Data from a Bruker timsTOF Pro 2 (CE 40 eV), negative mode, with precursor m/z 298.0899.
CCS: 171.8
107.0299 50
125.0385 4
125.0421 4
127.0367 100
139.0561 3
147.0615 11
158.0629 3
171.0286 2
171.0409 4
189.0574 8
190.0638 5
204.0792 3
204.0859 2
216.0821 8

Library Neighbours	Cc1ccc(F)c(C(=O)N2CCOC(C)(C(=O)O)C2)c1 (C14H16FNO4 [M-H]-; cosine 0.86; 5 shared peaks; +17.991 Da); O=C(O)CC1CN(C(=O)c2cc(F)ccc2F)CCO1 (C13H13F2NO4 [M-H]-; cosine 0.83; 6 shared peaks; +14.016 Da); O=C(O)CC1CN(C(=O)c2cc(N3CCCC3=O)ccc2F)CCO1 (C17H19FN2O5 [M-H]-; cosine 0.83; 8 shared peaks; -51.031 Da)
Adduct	[M-H]-
Candidate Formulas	C14H15F2NO4 (+0.9 ppm), C9H16ClF2N5O2 (+3.7 ppm), C10H17N7S2 (-5.0 ppm); 39 CHNOPSFCl formulas within 10 ppm
Formula	C14H15F2NO4
Smiles	c1(C(=O)N2CCOC(CC(=O)O)C2)cc(F)c(C)cc1F
